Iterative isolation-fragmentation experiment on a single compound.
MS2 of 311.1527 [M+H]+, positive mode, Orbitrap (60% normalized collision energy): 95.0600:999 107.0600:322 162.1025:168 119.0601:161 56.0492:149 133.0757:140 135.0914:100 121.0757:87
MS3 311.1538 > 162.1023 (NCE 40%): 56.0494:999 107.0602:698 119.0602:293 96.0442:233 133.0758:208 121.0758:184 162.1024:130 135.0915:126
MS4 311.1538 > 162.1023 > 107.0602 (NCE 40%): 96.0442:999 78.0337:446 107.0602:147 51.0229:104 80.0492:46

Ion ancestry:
C14H23N4O2S+ -(C5H11NO2S)-> C9H12N3+ -(C3H5N)-> C6H7N2+
What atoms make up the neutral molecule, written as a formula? C14H22N4O2S
Structural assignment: O=S(=O)(N1CCCCC1)N1CCN(c2ccccn2)CC1
